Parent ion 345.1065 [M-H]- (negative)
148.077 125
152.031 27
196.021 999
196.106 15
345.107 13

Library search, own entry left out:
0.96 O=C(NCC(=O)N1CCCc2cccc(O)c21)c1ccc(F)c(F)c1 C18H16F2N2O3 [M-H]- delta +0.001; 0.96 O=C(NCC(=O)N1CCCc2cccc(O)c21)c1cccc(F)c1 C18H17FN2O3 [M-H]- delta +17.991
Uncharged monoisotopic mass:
346.1129
Possible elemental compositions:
C14H28Cl2O3S (+0.4 ppm), C18H16F2N2O3 (+2.5 ppm), C8H17F3N8O2S (-2.7 ppm), C10H21ClF2N6OS (-4.7 ppm); 88 CHNOPSFCl formulas within 10 ppm
Which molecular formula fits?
C18H16F2N2O3
Fragment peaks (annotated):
196.021 C9H4F2NO2-; 148.077 C9H10NO-
Functional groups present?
amide; phenol; benzene ring; aryl fluoride
Compound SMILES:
O=C(NCC(=O)N1CCCc2cccc(O)c21)c1cc(F)cc(F)c1
So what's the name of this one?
3,5-difluoro-N-[2-(8-hydroxy-1,2,3,4-tetrahydroquinolin-1-yl)-2-oxoethyl]benzamide
MS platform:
Bruker timsTOF Pro 2
Energy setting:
20 eV
CCS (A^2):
178.1
